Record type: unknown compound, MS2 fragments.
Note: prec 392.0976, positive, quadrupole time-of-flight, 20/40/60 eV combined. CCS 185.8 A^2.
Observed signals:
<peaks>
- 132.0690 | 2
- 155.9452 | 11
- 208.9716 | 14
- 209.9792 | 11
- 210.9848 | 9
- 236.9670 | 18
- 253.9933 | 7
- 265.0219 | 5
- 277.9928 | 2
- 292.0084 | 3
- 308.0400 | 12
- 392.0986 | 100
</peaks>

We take [M+H]+, so the intact neutral weighs 392.0976 - 1.0073 = 391.0903 Da.
Elemental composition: C18H22BrN3O2, +2.0 ppm, RDBE 9.
Candidate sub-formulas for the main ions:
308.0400 C13H15BrN3O+, loss of C5H8O
253.9933 C9H9BrN3O+, loss of C9H14O
236.9670 C9H6BrN2O+, loss of C9H17NO
209.9792 C8H7BrN2+, loss of C10H16NO2
208.9716 C8H6BrN2+, loss of C10H17NO2
Final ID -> Cc1nc2ccc(Br)cn2c1C(=O)NC1C2CCCOC2C1(C)C | C18H22BrN3O2
